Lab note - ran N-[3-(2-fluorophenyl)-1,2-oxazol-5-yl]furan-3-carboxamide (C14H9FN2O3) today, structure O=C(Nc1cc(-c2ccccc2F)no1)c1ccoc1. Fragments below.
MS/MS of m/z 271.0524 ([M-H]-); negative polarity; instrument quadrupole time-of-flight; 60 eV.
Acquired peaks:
# m/z;Intensität
75.023;43
92.014;79
94.031;6
95.030;100
99.025;18
114.034;28
119.024;26
119.029;14
CCS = 160.1
